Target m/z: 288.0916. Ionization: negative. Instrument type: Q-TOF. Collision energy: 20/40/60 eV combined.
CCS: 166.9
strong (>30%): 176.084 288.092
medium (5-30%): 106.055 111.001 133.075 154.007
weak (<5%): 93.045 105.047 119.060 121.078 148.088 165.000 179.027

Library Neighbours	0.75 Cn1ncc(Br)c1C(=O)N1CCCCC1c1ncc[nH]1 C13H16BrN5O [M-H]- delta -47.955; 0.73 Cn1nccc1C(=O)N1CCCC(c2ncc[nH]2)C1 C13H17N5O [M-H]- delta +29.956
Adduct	[M-H]-
Formula	C15H16ClN3O
Precursor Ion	C15H15ClN3O-
Fragments	176.084 C9H10N3O-, 154.007 C7H5ClNO-, 133.075 C8H9N2-, 111.001 C6H4Cl-, 93.045 C5H5N2-
Smiles	O=C(c1ccc(Cl)cc1)N1CCCCC1c1cn[nH]c1
Name	1-(4-chlorobenzoyl)-2-(1H-pyrazol-4-yl)piperidine
